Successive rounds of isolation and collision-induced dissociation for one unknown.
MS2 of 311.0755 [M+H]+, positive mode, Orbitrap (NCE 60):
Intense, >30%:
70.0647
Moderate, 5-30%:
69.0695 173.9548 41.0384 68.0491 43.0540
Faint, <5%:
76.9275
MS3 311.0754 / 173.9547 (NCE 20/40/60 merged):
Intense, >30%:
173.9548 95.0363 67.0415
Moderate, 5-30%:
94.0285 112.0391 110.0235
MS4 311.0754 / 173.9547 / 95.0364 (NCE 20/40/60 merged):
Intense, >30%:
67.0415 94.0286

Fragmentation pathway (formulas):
C14H20BrN2O+, minus C9H15N gives C5H5BrNO+, minus Br gives C5H5NO+
Candidate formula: C14H19BrN2O
Tentative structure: Brc1cnccc1OC1CCN(C2CCCC2)C1
Compound: 3-bromo-4-[(1-cyclopentylpyrrolidin-3-yl)oxy]pyridine
